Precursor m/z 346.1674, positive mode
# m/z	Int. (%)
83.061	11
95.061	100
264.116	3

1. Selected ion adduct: [M+H]+
2. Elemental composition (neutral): C17H20FN5O2
3. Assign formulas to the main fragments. 95.061 C5H7N2+, 83.061 C4H7N2+
4. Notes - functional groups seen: amide, urea, benzene ring, piperazine, pyrazole, aryl fluoride
5. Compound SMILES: Cc1[nH]ncc1CNC(=O)N1CCN(C(=O)c2cccc(F)c2)CC1
6. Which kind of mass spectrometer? Orbitrap ID-X
7. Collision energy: NCE 15%
